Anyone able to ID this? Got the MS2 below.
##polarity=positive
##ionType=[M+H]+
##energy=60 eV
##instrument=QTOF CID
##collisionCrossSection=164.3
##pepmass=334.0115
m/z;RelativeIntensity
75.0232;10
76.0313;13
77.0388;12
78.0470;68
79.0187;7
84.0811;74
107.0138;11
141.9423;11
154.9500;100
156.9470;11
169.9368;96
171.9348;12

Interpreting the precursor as [M+H]+ gives M = 334.0115 - 1.0073, i.e. 333.0042 Da.
Allowing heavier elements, C12H16BrNO3S fits at +2.4 ppm (RDBE 5).
Assign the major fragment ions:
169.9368 C6H3BrO+, loss of C6H14NO2S
154.9500 C6H4Br+, loss of C6H13NO3S
141.9423 C5H3Br+, loss of C7H14NO3S
84.0811 C5H10N+, loss of C7H7BrO3S; tetrahydropyridinium (piperidine type)
78.0470 C6H6+, loss of C6H11BrNO3S
77.0388 C6H5+, loss of C6H12BrNO3S; phenyl
76.0313 C6H4+, loss of C6H13BrNO3S
Fragment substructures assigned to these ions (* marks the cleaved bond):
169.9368 *Oc1cc(*)ccc1Br
154.9500 *c1ccc(Br)c(*)c1
84.0811 *N1CCCCC1
The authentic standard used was 1-(4-bromo-3-methoxybenzenesulfonyl)piperidine, C12H16BrNO3S, SMILES COc1cc(S(=O)(=O)N2CCCCC2)ccc1Br.
